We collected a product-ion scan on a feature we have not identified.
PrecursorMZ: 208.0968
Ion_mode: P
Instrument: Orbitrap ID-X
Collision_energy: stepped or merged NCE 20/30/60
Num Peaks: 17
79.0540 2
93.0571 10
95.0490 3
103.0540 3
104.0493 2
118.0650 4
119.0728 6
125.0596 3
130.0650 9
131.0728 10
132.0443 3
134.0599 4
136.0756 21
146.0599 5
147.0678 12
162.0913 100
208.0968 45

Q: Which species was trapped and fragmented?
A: [M+H]+
Q: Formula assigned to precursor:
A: C11H14NO3+
Q: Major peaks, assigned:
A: 162.0913 C10H12NO+; 147.0678 C9H9NO+; 146.0599 C9H8NO+; 136.0756 C8H10NO+; 131.0728 C9H9N+; 130.0650 C9H8N+; 119.0728 C8H9N+; 93.0571 C6H7N+
Q: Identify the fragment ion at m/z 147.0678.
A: C9H9NO+
Q: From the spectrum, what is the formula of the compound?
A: C11H13NO3
Q: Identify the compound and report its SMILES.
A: C1(C(=O)O)CCc2ccc(OC)cc2N1
